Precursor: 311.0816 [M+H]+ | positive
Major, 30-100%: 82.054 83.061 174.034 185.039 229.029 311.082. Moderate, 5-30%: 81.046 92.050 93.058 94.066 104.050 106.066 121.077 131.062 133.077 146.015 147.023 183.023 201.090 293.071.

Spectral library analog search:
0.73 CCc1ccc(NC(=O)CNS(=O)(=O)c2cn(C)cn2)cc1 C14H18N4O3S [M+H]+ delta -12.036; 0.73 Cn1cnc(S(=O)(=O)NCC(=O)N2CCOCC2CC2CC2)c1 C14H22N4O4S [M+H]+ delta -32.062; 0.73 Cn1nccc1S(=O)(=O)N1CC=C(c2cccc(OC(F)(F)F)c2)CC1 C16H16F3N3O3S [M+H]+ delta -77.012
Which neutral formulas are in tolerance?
C13H20Cl2O4 (+1.5 ppm), C12H14N4O4S (+2.4 ppm), C15H13F3N2S (-2.7 ppm); 65 CHNOPSFCl formulas within 10 ppm
Give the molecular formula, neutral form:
C12H14N4O4S
Structural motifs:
carboxylic acid; sulfonamide; pyridine; imidazole
SMILES:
Cn1cnc(S(=O)(=O)NCCc2cccc(C(=O)O)n2)c1
Which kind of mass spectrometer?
Bruker timsTOF Pro 2
Which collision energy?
stepped 20/40/60 eV
Collision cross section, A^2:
163.5
